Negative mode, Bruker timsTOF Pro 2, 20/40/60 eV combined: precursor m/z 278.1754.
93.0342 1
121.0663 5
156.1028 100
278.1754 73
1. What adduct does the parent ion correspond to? [M-H]-
2. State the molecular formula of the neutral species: C16H25NO3
3. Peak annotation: 156.1028 C8H14NO2-; 121.0663 C8H9O-
4. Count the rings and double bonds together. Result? 5
5. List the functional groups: carboxylic acid; amide; piperidine
6. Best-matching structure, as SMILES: O=C(O)CCC1CCCN(C(=O)CC2=CCCCC2)C1
